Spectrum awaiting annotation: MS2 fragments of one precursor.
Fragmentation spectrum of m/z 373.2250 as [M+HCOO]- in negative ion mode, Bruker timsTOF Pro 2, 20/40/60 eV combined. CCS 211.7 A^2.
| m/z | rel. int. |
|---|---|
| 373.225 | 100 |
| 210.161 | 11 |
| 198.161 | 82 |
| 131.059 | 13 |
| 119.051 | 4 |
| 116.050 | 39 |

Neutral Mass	328.2263
Fragments	210.161 C11H20N3O-; 198.161 C10H20N3O-; 116.050 C8H6N-
Formula	C19H28N4O
Smiles	CN(C)CC1CCC(NC(=O)NCCc2cccc(C#N)c2)CC1
